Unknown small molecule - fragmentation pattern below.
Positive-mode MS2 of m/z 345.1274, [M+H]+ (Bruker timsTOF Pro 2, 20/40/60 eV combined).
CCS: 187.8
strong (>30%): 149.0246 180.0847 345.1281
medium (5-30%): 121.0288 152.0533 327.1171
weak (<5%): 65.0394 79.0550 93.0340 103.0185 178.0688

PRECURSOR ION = C18H21N2O3S+
FORMULA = C18H20N2O3S
SMILES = C(=O)(O)c1ccc(C(=O)NCCCc2nc3c(s2)CCCC3)cc1
